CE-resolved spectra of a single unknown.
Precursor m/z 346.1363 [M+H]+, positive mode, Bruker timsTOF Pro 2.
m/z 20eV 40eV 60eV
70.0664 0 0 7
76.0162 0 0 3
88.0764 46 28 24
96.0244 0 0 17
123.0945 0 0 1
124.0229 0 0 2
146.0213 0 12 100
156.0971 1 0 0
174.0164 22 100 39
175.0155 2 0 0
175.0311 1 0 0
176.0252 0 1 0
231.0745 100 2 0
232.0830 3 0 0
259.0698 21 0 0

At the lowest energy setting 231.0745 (C10H10F3N2O+) is the base peak; at the highest, 146.0213 (C6H3F3N+) is.
- What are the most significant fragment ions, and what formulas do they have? 259.0698 C11H10F3N2O2+, 231.0745 C10H10F3N2O+, 174.0164 C7H3F3NO+, 146.0213 C6H3F3N+, 88.0764 C4H10NO+
- Anyone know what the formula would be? C15H18F3N3O3
- Give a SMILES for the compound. CCC(NC(=O)c1cccnc1C(F)(F)F)C(=O)N1CCOCC1
